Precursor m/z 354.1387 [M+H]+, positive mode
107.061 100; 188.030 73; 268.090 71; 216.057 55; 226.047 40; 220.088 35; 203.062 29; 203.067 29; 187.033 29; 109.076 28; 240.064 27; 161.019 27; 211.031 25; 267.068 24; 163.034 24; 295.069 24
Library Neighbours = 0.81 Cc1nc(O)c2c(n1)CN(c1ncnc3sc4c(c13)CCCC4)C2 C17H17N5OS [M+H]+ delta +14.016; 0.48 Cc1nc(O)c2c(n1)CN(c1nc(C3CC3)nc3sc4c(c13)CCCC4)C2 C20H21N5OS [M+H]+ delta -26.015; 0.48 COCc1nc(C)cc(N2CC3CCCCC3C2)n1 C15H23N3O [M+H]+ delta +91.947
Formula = C18H19N5OS
Smiles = Cc1nc(O)c2c(n1)CN(c1ncnc3sc4c(c13)CCC(C)C4)C2
Instrument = Bruker timsTOF Pro 2
Collision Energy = 60 eV
Ccs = 187.9
